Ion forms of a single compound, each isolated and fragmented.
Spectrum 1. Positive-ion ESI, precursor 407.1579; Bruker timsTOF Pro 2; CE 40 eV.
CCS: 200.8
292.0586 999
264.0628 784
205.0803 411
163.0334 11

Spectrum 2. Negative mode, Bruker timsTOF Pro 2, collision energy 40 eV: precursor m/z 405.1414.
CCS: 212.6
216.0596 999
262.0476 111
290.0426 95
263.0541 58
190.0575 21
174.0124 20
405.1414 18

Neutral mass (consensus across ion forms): 406.1506 from 407.1579 as [M+H]+; 406.1487 from 405.1414 as [M-H]-
FORMULA	C19H26N4O2S2
FRAGMENTS	from the [M+H]+ precursor, 292.0586 C13H14N3OS2+; 264.0628 C12H14N3S2+; 205.0803 C11H13N2S+
SMILES	CC1CCc2c(sc3nc(SCC(=O)N4CC(C)OC(C)C4)nc(N)c23)C1
